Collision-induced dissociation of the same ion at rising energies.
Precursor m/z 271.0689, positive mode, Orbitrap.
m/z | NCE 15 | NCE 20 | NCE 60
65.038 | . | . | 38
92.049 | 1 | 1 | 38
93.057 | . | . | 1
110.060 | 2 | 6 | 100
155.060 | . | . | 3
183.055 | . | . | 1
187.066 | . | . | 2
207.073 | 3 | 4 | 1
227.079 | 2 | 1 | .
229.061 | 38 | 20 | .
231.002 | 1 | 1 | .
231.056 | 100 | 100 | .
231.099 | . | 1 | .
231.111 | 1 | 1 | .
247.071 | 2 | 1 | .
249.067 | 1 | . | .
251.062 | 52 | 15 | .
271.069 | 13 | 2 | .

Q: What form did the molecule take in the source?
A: [M+H]+
Q: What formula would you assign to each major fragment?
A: 251.062 C12H9F2N2O2+; 231.056 C12H8FN2O2+; 92.049 C6H6N+
Q: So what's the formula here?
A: C12H9F3N2O2
Q: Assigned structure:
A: O=C(O)c1cn(Cc2ccccn2)cc1C(F)(F)F
